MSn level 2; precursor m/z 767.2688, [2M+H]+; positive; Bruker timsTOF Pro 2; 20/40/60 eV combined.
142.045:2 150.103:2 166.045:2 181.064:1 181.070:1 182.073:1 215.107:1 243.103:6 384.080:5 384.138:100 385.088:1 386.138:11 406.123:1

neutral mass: 383.1304
formula: C20H21N3O3S
smiles: C=CCn1c(SCc2cc(=O)oc3cc(O)c(CC)cc23)nnc1C1CC1
